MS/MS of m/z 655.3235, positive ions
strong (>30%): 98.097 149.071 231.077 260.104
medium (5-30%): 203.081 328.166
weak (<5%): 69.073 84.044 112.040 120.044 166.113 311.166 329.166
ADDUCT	[2M+H]+
FORMULA	C18H21N3O3
FRAGMENTS	260.104 C13H14N3O3+, 149.071 C8H9N2O+, 98.097 C6H12N+
GROUPS	amide, lactam, benzene ring
SMILES	O=C1NCc2ccc(NC(=O)C3CC(=O)N(C4CCCC4)C3)cc21
INSTRUMENT	Bruker timsTOF Pro 2
COLLISION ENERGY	60 eV
CCS	253.0
